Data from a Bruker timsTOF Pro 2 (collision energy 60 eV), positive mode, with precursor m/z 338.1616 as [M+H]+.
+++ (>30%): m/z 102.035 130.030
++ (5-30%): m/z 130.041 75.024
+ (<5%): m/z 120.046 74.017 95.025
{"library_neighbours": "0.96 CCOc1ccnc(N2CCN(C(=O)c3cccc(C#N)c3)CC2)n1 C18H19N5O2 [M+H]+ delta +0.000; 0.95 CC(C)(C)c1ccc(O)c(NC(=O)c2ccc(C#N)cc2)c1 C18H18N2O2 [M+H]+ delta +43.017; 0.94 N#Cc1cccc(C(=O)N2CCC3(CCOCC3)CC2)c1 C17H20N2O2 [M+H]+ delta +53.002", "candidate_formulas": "C18H19N5O2 (+1.3 ppm), C13H22F3N5S (-1.4 ppm), C12H21F2N5O4 (-5.4 ppm); 38 CHNOPSFCl formulas within 10 ppm", "formula": "C18H19N5O2", "fragments": "130.041 C7H4N3+; 130.030 C8H4NO+; 102.035 C7H4N+", "groups": "amide, nitrile, benzene ring, piperazine, pyrimidine", "smiles": "CCOc1ccnc(N2CCN(C(=O)c3ccc(C#N)cc3)CC2)n1"}
